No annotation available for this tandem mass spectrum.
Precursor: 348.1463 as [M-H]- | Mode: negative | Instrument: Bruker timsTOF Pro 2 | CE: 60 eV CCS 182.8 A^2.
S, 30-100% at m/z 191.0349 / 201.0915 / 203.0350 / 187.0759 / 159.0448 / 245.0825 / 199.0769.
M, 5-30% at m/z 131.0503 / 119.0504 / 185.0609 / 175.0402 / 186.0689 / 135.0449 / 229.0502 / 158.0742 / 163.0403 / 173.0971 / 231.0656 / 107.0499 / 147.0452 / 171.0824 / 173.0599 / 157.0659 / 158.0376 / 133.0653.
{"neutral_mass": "349.1525", "precursor_ion": "C18H22NO6-", "fragments": "245.0825 C14H13O4-; 201.0915 C13H13O2-; 199.0769 C13H11O2-; 191.0349 C10H7O4-; 187.0759 C12H11O2-; 159.0448 C10H7O2-; 131.0503 C9H7O-; 119.0504 C8H7O-", "formula": "C18H23NO6", "rdbe": "8", "groups": "lactone, amide, phenol, methoxy, benzene ring", "smiles": "CONC(=O)CCC(C)=CCc1c(O)c2c(c(C)c1OC)COC2=O"}
